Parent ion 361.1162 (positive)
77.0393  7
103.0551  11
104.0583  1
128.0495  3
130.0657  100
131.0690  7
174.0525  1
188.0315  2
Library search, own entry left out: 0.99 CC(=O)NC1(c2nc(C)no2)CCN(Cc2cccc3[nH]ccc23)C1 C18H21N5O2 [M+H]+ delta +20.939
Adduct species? [M+H]+
Which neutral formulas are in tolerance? C19H15F3N2O2 (+1.0 ppm), C19H18F2N2OS (-5.2 ppm), C14H22ClN4O3P (-8.0 ppm), C9H19ClF2N8OS (+8.4 ppm), C11H16F4N4O5 (+9.0 ppm); 111 CHNOPSFCl formulas within 10 ppm
Give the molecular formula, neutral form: C19H15F3N2O2
Groups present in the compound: amide, benzene ring, indole, trifluoromethyl
Predicted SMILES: O=C(Cc1c[nH]c2ccccc12)N1CCOc2ccc(C(F)(F)F)cc21
Instrument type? Bruker timsTOF Pro 2
Collision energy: 60 eV
CCS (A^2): 181.6
